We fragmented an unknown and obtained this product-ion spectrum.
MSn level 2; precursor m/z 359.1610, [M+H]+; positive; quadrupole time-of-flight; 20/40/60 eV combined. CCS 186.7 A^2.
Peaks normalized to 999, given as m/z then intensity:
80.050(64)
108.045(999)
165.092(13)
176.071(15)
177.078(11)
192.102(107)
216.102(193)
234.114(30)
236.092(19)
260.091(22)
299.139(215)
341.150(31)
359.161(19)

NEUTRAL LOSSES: C2H4O2 (acetic acid) to 299.139
FORMULA: C19H22N2O5
GROUPS: carboxylic acid, amide, methoxy, benzene ring
SMILES: C(C(=O)O)C1c2cc(OC)c(OC)cc2CCN1C(=O)c1cccn1C
